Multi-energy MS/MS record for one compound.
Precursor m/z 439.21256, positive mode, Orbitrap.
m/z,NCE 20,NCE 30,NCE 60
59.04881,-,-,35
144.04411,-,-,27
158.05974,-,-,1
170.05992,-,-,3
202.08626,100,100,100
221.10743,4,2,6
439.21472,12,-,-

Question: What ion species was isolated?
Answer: [M+H]+
Question: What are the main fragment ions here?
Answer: 202.08626 C12H12NO2+; 144.04411 C9H6NO+; 59.04881 C3H7O+
Question: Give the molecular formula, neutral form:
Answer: C27H26N4O2
Question: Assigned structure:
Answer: COCCn1cc(C(=O)NC(Cc2ccccc2)c2nc3ccccc3[nH]2)c2ccccc21
